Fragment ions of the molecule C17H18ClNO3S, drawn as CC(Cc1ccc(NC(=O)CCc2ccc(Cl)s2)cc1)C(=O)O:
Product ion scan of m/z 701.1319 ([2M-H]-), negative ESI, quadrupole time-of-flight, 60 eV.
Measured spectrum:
{109.012 | 100; 134.098 | 18; 134.991 | 13; 178.088 | 31; 204.067 | 9; 220.044 | 8; 232.098 | 5; 264.026 | 3; 270.096 | 23; 270.115 | 4; 314.086 | 8; 350.062 | 98}
